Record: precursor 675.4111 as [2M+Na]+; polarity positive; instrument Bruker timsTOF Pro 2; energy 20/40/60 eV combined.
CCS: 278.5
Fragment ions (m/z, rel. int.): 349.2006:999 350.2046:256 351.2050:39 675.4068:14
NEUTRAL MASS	326.2107
FORMULA	C19H26N4O
